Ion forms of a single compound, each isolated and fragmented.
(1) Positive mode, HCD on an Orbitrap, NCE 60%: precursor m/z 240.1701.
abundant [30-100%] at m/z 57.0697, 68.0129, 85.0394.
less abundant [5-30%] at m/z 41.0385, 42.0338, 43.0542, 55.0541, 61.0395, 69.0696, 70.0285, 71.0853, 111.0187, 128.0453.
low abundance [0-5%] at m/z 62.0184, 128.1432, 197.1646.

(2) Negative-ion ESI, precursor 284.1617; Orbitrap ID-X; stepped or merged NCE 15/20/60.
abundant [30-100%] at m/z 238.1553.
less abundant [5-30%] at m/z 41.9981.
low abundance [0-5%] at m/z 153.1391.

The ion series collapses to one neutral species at 239.1628 from 240.1701 as [M+H]+, 239.1635 from 284.1617 as [M+HCOO]-.
{"formula": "C12H21N3O2", "fragments": "from the [M+HCOO]- precursor, 238.1553 C12H20N3O2-, 41.9981 CNO-", "smiles": "CCCCCCCCNc1cc(=O)[nH]c(=O)[nH]1"}
